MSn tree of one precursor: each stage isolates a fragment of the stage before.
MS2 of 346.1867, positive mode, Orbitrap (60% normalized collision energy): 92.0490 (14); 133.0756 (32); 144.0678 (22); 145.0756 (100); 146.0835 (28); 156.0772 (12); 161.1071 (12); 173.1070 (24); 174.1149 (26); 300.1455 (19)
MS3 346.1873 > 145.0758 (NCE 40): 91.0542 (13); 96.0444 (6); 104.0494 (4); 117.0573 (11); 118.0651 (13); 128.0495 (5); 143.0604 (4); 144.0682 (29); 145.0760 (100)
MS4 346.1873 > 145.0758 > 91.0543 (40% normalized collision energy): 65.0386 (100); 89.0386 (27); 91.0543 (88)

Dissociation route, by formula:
C17H24N5O3+ -(C8H15N3O3)-> C9H9N2+ -(C2H2N2)-> C7H7+
adduct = [M+H]+
formula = C17H23N5O3
smiles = COc1cc(OC)nc(NCc2ccnc(N3CCCC(O)C3)c2)n1
